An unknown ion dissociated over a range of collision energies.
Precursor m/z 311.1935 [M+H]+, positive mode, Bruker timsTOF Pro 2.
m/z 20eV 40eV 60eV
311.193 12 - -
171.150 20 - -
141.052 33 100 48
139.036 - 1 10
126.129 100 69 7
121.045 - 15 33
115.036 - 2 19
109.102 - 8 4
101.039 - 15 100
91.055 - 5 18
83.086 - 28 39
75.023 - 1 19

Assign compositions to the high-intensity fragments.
171.150 C9H19N2O+, 141.052 C8H7F2+, 126.129 C8H16N+, 121.045 C8H6F+, 115.036 C6H5F2+, 83.086 C6H11+, 75.023 C6H3+
Elemental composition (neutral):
C17H24F2N2O
Compound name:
2-amino-3-cyclohexyl-N-[1-(3,4-difluorophenyl)ethyl]propanamide
Predicted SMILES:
O=C(NC(C)c1ccc(F)c(F)c1)C(N)CC1CCCCC1
